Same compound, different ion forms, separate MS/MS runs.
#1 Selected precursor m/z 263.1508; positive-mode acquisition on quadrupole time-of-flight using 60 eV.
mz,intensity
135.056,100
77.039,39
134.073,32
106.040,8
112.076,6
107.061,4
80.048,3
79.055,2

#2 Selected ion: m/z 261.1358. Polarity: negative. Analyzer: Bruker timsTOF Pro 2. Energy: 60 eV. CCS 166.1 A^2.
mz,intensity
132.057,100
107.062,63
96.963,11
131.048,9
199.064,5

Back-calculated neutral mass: 262.1435 from 263.1508 as [M+H]+, 262.1431 from 261.1358 as [M-H]-.
{"formula": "C13H18N4O2", "fragments": "from the [M-H]- precursor, 199.064 C10H7N4O-; 132.057 C7H6N3-; 107.062 C6H7N2-", "smiles": "CC1(C)C(=O)NCCN1C(=O)c1n[nH]c2c1CCC2", "name": "4-{1H,4H,5H,6H-cyclopenta[c]pyrazole-3-carbonyl}-3,3-dimethylpiperazin-2-one"}
